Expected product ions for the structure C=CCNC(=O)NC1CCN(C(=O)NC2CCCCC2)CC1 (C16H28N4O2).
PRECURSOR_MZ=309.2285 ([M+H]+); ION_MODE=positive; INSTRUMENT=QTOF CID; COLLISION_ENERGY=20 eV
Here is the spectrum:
strong (>30%): 252.1709 [C13H22N3O2+] 127.0870 [C6H11N2O+]
medium (5-30%): 309.2276 [C16H29N4O2+] 226.1918 [C12H24N3O+] 184.1450 [C9H18N3O+] 101.1075 [C5H13N2+] 84.0809 [C5H10N+]
weak (<5%): 210.1246 [C10H16N3O2+] 170.0921 [C7H12N3O2+] 153.0664 [C7H9N2O2+]
CCS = 179.0
